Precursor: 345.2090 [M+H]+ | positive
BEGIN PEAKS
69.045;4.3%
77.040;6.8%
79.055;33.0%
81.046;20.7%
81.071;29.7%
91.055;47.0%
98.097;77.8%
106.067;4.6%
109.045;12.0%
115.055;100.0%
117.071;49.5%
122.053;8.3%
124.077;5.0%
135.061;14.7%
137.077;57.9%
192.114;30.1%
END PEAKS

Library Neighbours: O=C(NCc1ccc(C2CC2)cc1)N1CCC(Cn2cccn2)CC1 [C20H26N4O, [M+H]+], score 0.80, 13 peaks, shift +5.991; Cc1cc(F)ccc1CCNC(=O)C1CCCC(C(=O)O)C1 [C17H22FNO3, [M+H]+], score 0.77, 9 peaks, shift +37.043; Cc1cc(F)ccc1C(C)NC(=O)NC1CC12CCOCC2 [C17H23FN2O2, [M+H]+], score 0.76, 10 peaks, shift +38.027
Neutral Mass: 344.2012
Candidate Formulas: C19H25FN4O (+1.4 ppm), C14H25F5N4 (+5.2 ppm), C14H31F2N2O3P (-6.7 ppm), C21H28O4 (+8.6 ppm); 33 CHNOPSFCl formulas within 10 ppm
Formula: C19H25FN4O
Fragments: 192.114 C10H14N3O+, 137.077 C9H10F+, 98.097 C6H12N+
Diagnostic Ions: 109.045 = fluorobenzyl
Smiles: Cc1ccc(C(C)NC(=O)N2CCC(Cn3cccn3)CC2)cc1F
Instrument: Bruker timsTOF Pro 2
Collision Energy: 60 eV
Ccs: 173.5
